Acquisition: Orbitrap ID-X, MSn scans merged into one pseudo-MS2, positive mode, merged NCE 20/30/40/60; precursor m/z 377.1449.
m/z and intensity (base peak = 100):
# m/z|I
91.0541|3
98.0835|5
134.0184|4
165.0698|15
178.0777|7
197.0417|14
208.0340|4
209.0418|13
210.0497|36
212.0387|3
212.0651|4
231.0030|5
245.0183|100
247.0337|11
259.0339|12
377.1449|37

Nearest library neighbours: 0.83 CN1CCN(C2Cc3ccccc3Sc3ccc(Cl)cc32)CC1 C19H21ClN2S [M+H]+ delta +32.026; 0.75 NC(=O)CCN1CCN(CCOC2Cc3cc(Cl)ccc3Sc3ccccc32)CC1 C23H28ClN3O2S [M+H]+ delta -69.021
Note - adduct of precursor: [M+H]+
Deduce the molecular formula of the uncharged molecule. C20H25ClN2OS
Calculated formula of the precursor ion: C20H26ClN2OS+
Major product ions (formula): 245.0183 C14H10ClS+; 210.0497 C14H10S+; 197.0417 C13H9S+
What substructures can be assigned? alcohol; tertiary amine; benzene ring; piperazine; aryl chloride
Assigned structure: CC(O)c1cc(Cl)ccc1Sc1ccccc1CN1CCN(C)CC1
